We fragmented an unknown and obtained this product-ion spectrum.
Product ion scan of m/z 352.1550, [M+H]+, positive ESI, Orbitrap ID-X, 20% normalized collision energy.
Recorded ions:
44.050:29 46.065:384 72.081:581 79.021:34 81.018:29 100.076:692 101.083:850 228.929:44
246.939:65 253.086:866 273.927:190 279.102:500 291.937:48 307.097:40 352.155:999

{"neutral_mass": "351.1471", "formula": "C21H21NO4", "rdbe": "12", "groups": "amide, benzene ring", "name": "IMT1", "smiles": "Cc1ccccc1-c1cc(=O)oc2cc(OC(C)C(=O)N(C)C)ccc12"}
